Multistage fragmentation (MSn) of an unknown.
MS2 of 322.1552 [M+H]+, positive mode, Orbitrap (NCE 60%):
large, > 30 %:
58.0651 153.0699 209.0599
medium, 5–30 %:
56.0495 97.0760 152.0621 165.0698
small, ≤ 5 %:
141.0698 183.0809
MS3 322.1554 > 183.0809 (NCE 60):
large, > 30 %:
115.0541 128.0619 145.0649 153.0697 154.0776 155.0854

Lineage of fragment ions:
C19H20N3O2+ -(C6H9N3O)-> C13H11O+
Q: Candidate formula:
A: C19H19N3O2
Q: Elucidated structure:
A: CNC(C)Cc1noc(-c2oc3c(ccc4ccccc43)c2C)n1
